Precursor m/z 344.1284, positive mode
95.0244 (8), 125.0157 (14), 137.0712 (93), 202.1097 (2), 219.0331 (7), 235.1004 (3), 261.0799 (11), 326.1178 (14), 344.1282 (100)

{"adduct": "[M+H]+", "candidate_formulas": "C14H18F5NO3 (+1.3 ppm), C12H15F2N7O3 (+2.0 ppm), C17H18ClN5O (+3.3 ppm), C16H19F2NO5 (-5.8 ppm); 68 CHNOPSFCl formulas within 10 ppm", "formula": "C17H18ClN5O", "neutral_losses": "H2O (water) to 326.1178", "smiles": "CC(C)n1ccc(C(=O)Nc2ccnn2Cc2cccc(Cl)c2)n1", "instrument": "Bruker timsTOF Pro 2", "collision_energy": "20 eV", "ccs": "186.8"}
